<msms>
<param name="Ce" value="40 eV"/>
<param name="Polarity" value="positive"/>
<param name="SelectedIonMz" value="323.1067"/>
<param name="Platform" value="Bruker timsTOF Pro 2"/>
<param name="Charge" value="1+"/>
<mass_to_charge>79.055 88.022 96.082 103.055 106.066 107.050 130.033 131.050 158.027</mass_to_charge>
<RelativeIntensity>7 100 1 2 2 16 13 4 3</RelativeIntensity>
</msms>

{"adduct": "[M+H]+", "formula": "C15H18N2O4S", "smiles": "CC(=O)N1CSCC1C(=O)NC(CC(=O)O)c1ccccc1"}
